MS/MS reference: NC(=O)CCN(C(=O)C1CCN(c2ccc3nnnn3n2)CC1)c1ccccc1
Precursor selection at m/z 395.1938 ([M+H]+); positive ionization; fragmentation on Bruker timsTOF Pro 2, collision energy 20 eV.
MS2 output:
395.1943 71
339.1828 50
274.1559 20
175.0905 69
165.1030 39
148.0763 19
147.0921 100
120.0813 40
Collision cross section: 186.5
